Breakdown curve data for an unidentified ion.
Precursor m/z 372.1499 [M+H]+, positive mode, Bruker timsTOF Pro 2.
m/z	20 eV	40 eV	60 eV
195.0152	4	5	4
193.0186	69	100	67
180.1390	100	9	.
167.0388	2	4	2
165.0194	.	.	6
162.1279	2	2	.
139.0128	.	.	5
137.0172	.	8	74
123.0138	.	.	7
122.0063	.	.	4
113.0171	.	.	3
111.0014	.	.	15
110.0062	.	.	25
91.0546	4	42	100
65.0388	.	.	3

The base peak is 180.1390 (C11H18NO+) when the collision energy is low and 91.0546 (C7H7+) when it is high.
Which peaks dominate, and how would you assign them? 193.0186 C7H5N4OS+; 180.1390 C11H18NO+; 91.0546 C7H7+
Give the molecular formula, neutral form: C18H21N5O2S
Putative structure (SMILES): CCC(O)CN(Cc1ccccc1)C(=O)Nc1c[nH]nc1-c1nccs1
